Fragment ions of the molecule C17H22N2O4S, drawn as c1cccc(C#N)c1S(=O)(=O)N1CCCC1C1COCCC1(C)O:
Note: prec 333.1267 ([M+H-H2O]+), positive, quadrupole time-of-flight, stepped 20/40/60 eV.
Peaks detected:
77.0390 0.28
79.0547 0.44
81.0703 0.15
83.0498 0.06
91.0549 0.34
93.0699 0.56
105.0708 0.45
107.0858 0.24
109.1018 0.10
121.1015 0.46
133.1019 0.22
151.1123 0.74
183.0225 0.25
232.0736 0.08
233.0670 0.06
333.1279 1.00
